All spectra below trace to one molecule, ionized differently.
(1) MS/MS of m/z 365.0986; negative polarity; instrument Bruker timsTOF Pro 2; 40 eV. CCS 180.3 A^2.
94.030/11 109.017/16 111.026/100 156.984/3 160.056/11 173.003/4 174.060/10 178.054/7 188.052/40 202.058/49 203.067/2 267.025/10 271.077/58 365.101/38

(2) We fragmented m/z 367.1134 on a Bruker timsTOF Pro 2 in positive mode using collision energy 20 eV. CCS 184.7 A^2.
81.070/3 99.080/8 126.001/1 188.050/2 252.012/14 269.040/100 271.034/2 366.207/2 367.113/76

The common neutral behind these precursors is 366.1059 from 365.0986 as [M-H]-, 366.1061 from 367.1134 as [M+H]+.
formula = C17H19FN2O4S
fragments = from the [M+H]+ precursor, 269.040 C11H10FN2O3S+, 252.012 C11H7FNO3S+, 99.080 C6H11O+, 81.070 C6H9+
smiles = CC1(NS(=O)(=O)c2cccnc2Oc2ccc(F)cc2)CCOCC1
